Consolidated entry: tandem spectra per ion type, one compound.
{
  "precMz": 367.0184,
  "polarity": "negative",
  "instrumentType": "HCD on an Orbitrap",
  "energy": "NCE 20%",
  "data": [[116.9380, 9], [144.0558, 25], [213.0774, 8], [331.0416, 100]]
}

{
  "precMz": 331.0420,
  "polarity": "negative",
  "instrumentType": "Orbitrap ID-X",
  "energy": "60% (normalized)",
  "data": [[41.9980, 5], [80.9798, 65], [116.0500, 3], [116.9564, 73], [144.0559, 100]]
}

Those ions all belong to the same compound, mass 332.0490 from 367.0184 as [M+Cl]-, 332.0493 from 331.0420 as [M-H]-.
formula	C15H13ClN4OS
fragments	from the [M+Cl]- precursor, 331.0416 C15H12ClN4OS-, 213.0774 C11H9N4O-, 144.0558 C8H6N3-
smiles	O=C(NCCn1ccc(-c2ccncc2)n1)c1ccc(Cl)s1
